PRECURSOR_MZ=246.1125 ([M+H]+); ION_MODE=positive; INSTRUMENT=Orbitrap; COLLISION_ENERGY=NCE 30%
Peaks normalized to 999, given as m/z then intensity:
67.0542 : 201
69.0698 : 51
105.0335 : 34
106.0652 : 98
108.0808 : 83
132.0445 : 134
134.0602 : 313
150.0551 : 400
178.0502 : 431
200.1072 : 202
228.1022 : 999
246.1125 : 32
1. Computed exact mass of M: 245.1052
2. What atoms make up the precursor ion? C14H16NO3+
3. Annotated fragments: 228.1022 C14H14NO2+, 200.1072 C13H14NO+, 178.0502 C9H8NO3+, 150.0551 C8H8NO2+, 134.0602 C8H8NO+
4. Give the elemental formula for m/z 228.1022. C14H14NO2+
5. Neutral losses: H2O (water) to 228.1022; CH2O2 (formic acid (or H2O + CO)) to 200.1072
6. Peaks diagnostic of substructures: 105.0335 = benzoyl
7. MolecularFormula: C14H15NO3
8. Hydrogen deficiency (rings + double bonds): 8
9. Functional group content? carboxylic acid, amide, benzene ring
10. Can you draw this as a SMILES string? Cc1ccc(NC(=O)C2CC=CC2)cc1C(=O)O
